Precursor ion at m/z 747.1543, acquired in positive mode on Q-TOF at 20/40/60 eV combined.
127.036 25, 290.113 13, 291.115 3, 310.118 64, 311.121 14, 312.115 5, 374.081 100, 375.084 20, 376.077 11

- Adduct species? [2M+H]+
- Identify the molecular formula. C15H17F2N3O2S2
- Can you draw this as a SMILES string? c1(CC2CCCC2)nnc(NS(=O)(=O)Cc2ccc(F)cc2F)s1
- Any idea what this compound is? N-[5-(cyclopentylmethyl)-1,3,4-thiadiazol-2-yl]-1-(2,4-difluorophenyl)methanesulfonamide
